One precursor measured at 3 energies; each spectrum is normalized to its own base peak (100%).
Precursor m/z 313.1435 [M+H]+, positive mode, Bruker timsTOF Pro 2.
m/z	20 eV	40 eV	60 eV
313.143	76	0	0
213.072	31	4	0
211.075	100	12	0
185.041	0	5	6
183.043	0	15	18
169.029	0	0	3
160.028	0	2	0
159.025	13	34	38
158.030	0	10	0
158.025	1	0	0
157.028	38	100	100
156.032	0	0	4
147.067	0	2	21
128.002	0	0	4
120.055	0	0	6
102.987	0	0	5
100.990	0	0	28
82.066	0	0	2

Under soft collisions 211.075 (C9H12ClN4+) leads; under hard collisions 157.028 (C5H6ClN4+) leads.
Identify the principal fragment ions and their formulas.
211.075 C9H12ClN4+, 183.043 C7H8ClN4+, 157.028 C5H6ClN4+, 147.067 C7H7N4+
Formula:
C14H21ClN4O2
Molecular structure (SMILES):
Nc1ncnc(N2CCC(OCC3CCCO3)CC2)c1Cl
